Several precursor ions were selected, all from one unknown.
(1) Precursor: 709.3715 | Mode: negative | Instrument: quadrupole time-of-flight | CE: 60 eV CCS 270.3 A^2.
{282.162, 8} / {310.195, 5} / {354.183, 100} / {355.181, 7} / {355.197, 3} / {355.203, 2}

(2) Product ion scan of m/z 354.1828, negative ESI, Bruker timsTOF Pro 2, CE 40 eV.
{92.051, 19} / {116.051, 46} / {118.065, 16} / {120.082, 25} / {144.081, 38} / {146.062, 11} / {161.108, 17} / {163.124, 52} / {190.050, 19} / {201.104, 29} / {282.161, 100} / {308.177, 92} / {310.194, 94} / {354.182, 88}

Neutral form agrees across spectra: 355.1894 from 709.3715 as [2M-H]-; 355.1901 from 354.1828 as [M-H]-.
formula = C20H25N3O3
fragments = from the [M-H]- precursor, 310.194 C19H24N3O-, 308.177 C19H22N3O-, 282.161 C17H20N3O-, 163.124 C10H15N2-, 116.051 C8H6N-
smiles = Cn1cc(C(=O)Nc2ccc(CCC(=O)O)cc2)c(C2CCCCC2)n1
